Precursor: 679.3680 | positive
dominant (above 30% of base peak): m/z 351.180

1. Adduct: [2M+Na]+
2. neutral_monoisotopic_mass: 328.1899
3. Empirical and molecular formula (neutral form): C18H24N4O2
4. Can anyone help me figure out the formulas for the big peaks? 351.180 C18H24N4NaO2+
5. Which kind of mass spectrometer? Bruker timsTOF Pro 2
6. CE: 40 eV
7. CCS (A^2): 269.5
